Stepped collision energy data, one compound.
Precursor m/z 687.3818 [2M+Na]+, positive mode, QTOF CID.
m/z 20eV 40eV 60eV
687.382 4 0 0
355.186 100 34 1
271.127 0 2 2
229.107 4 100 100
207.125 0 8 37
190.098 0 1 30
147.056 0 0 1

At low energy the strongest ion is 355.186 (C16H24N6NaO2+), but at high energy 229.107 (C10H14N4NaO+) outgrows it.
fragments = 355.186 C16H24N6NaO2+, 229.107 C10H14N4NaO+, 207.125 C10H15N4O+, 190.098 C10H12N3O+
formula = C16H24N6O2
smiles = C1CCC(c2cc(C(N)=O)[nH]n2)CN1Cc1noc(CCCC)n1
